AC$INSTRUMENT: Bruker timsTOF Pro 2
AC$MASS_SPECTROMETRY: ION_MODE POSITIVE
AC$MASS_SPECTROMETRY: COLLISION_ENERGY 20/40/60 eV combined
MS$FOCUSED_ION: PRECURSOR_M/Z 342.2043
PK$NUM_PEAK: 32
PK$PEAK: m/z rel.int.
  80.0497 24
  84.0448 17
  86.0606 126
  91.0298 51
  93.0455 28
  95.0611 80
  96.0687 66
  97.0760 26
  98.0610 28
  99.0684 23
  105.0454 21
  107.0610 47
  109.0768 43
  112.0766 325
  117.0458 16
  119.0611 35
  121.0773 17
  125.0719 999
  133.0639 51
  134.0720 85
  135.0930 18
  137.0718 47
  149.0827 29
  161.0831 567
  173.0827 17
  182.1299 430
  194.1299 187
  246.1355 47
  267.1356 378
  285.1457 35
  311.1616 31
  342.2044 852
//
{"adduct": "[M+H]+", "formula": "C17H23N7O", "smiles": "Cc1nnc(NCC2OCCN(C)C2c2ccnn2C)c(C#N)c1C"}
